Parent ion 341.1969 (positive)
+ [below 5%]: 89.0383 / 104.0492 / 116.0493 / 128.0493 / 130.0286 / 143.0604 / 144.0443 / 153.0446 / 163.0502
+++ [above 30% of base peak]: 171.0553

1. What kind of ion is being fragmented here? [M+H]+
2. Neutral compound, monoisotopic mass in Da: 340.1899
3. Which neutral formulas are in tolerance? C19H24N4O2 (-0.9 ppm), C11H28N6O4S (+1.0 ppm), C10H26FN8O2P (-1.2 ppm); 18 CHNOPSFCl formulas within 5 ppm
4. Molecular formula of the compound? C19H24N4O2
5. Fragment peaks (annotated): 171.0553 C10H7N2O+; 144.0443 C9H6NO+; 116.0493 C8H6N+
6. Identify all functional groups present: amide, benzene ring, piperazine, pyrazole
7. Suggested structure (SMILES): CC(C)(C)C(=O)N1CCN(C(=O)c2ccccc2-n2cccn2)CC1
8. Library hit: 2,2-dimethyl-1-{4-[2-(1H-pyrazol-1-yl)benzoyl]piperazin-1-yl}propan-1-one
9. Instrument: Orbitrap ID-X
10. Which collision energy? NCE 15/20/30/60 merged
